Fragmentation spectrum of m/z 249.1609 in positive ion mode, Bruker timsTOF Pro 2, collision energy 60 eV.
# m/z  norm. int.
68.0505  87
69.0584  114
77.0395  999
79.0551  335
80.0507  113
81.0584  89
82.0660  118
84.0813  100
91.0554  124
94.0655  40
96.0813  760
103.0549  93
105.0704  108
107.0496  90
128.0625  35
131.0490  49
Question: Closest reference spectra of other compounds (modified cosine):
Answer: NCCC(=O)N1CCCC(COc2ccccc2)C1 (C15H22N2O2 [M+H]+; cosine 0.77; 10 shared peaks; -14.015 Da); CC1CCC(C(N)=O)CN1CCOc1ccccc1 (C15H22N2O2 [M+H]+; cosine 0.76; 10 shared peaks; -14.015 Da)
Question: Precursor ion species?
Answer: [M+H]+
Question: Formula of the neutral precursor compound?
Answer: C14H20N2O2
Question: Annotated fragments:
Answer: 96.0813 C6H10N+, 91.0554 C7H7+, 82.0660 C5H8N+, 79.0551 C6H7+, 77.0395 C6H5+
Question: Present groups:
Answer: amide, tertiary amine, benzene ring, pyrrolidine
Question: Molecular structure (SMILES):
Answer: CNC(=O)CN1CCCC1COc1ccccc1
Question: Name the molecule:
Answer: N-methyl-2-[2-(phenoxymethyl)pyrrolidin-1-yl]acetamide
